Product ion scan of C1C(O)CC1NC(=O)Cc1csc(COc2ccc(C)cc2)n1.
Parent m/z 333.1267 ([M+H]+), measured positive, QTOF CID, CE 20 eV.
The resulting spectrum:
MZ: 112.0223 207.0602 218.0642 225.0701 226.0779 246.0590 315.1165 333.1273
RA: 0.07 0.07 0.14 0.43 1.00 0.14 0.09 0.94
Collision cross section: 187.0
